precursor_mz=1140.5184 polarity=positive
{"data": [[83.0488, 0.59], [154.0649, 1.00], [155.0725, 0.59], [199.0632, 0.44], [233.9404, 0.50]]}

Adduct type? [M+H]+. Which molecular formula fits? C20H14I6N2O6. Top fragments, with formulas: 83.0488 C5H7O+. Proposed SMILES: O=C(CCCCC(=O)Nc1c(I)cc(I)c(C(=O)O)c1I)Nc1c(I)cc(I)c(C(=O)O)c1I. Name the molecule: Iodipamide. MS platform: Orbitrap ID-X. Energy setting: 60% (normalized).
